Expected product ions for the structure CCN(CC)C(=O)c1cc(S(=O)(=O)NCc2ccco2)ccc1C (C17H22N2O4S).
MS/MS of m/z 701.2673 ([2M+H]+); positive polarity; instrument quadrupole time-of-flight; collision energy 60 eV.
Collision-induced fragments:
**Moderate (5 to 30%)** 96.0447 [C5H6NO+]; 254.0846 [C12H16NO3S+]; 278.0491 [C13H12NO4S+]
**Intense (over 30%)** 81.0337 [C5H5O+]; 190.1235 [C12H16NO+]; 206.1182
Collision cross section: 242.2
